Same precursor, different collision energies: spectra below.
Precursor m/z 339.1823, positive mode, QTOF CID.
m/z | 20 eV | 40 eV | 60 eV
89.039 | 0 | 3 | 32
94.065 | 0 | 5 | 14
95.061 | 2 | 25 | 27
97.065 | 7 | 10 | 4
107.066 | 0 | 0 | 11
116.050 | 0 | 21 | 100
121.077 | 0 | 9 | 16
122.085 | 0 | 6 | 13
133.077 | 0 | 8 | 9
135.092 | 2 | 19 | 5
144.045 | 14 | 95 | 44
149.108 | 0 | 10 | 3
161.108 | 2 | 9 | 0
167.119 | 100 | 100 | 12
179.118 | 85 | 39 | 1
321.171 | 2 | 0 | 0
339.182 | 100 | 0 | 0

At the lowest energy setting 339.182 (C19H23N4O2+) is the base peak; at the highest, 116.050 (C8H6N+) is.
Q: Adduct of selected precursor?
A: [M+H]+
Q: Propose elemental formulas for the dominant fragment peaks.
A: 179.118 C10H15N2O+; 167.119 C9H15N2O+; 149.108 C9H13N2+; 144.045 C9H6NO+; 135.092 C8H11N2+; 122.085 C7H10N2+; 121.077 C7H9N2+; 116.050 C8H6N+
Q: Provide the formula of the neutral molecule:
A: C19H22N4O2
Q: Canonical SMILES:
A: Cc1cc(C#N)ccc1C(=O)NCC1CCCOC1c1ccnn1C
Q: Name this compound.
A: 4-cyano-2-methyl-N-{[(2R,3S)-2-(1-methyl-1H-pyrazol-5-yl)oxan-3-yl]methyl}benzamide
